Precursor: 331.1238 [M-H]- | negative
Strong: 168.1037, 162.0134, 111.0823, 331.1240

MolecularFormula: C16H20N4O2S. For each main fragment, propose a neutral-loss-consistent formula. 168.1037 C9H14NO2-; 162.0134 C7H4N3S-; 111.0823 C7H11O-. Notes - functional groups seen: amide, alcohol, thiazole, pyrimidine. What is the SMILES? N(CC1(C)CCCCC1O)C(=O)c1cnc(-c2ncccn2)s1. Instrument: Bruker timsTOF Pro 2. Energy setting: 20 eV. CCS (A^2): 185.3.
